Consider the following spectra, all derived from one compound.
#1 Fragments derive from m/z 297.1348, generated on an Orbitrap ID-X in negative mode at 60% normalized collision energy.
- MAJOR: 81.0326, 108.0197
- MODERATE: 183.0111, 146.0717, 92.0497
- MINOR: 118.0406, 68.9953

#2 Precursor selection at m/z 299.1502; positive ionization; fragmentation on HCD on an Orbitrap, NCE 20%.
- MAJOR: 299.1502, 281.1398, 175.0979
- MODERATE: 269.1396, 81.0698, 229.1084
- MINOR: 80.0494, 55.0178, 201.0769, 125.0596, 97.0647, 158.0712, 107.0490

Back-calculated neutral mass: 298.1421 from 297.1348 as [M-H]-; 298.1429 from 299.1502 as [M+H]+.
- Which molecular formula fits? C16H18N4O2
- Product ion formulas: from the [M+H]+ precursor, 281.1398 C16H17N4O+; 269.1396 C15H17N4O+; 229.1084 C12H13N4O+; 175.0979 C9H11N4+; 81.0698 C6H9+
- Identify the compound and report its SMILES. O=C(Nc1cnn(Cc2ccncc2)c1)C1CC12CCOC2
